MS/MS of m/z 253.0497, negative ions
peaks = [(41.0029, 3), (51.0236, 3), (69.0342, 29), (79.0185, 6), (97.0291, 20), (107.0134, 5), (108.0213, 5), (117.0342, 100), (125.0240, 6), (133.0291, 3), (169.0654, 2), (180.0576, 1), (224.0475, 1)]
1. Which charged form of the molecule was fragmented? [M-H]-
2. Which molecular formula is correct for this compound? C15H10O4
3. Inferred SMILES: O=c1cc(-c2ccccc2O)oc2ccc(O)cc12
4. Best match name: 6,2'-Dihydroxyflavone
5. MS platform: Orbitrap ID-X
6. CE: 60% (normalized)
